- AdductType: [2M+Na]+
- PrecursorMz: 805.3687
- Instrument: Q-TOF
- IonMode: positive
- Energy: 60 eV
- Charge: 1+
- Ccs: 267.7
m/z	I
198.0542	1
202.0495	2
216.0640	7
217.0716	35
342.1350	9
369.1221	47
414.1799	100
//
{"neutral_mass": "391.1896", "formula": "C23H25N3O3", "fragments": "414.1799 C23H25N3NaO3+; 369.1221 C21H18N2NaO3+; 216.0640 C10H11NNaO3+", "groups": "amide; methoxy; benzene ring; pyrazole", "smiles": "COc1cccc(C(=O)N(C)C)c1OCc1nn(-c2ccccc2)c2c1CCC2"}
